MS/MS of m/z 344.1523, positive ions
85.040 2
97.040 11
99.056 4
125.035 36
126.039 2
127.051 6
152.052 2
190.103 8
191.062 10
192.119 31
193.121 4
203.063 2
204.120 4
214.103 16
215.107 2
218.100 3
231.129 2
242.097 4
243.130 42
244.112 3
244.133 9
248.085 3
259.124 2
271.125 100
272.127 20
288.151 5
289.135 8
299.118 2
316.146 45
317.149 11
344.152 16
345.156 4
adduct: [M+H]+
neutral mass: 343.1445
formula: C17H18FN5O2
precursor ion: C17H19FN5O2+
smiles: NC(=O)Cn1cc(C(=O)N2CC3(CCCC3)c3c(F)cccc32)nn1
instrument: Bruker timsTOF Pro 2
collision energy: 20 eV
ccs: 179.7
